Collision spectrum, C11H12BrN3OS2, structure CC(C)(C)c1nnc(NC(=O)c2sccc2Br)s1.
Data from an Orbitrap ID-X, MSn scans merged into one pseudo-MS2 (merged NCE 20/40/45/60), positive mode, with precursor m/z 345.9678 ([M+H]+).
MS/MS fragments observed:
(77.0021 0.08); (81.9871 0.51) (C4H2S+); (83.9663 0.03); (109.9820 0.08) (C5H2OS+); (116.9333 0.12); (158.0745 0.03) (C6H12N3S+); (160.9054 0.07) (C4H2BrS+); (188.9003 1.00) (C5H2BrOS+); (345.9677 0.23) (C11H13BrN3OS2+)
